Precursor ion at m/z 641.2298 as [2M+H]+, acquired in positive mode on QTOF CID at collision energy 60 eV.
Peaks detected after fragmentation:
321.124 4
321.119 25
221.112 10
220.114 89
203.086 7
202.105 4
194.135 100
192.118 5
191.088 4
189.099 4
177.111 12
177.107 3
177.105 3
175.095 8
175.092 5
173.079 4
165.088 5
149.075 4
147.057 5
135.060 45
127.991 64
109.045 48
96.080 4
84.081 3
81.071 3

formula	C15H17FN4OS
smiles	O=C(Nc1nncs1)N1CCC(Cc2cccc(F)c2)CC1
